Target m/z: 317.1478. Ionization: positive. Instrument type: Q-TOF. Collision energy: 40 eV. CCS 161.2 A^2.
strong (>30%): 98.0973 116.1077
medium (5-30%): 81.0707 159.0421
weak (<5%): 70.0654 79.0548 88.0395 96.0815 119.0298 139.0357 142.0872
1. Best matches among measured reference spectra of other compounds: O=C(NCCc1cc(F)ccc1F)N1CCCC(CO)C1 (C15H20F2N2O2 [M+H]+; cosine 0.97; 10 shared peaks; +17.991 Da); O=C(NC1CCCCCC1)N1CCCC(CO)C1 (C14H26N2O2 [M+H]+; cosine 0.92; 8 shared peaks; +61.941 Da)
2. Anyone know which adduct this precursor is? [M+H]+
3. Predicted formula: C15H19F3N2O2
4. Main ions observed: 159.0421 C8H6F3+; 116.1077 C6H14NO+; 98.0973 C6H12N+; 81.0707 C6H9+
5. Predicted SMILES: O=C(NCCc1cc(F)c(F)c(F)c1)N1CCCC(CO)C1
